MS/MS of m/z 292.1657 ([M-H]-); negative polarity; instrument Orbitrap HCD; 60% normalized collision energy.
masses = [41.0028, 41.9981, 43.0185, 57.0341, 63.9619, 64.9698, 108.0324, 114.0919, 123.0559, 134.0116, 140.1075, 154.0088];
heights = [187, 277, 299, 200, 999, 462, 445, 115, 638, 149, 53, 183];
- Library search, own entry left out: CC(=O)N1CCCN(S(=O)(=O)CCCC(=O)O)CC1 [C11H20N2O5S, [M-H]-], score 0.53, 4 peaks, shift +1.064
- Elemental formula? C15H23N3O3
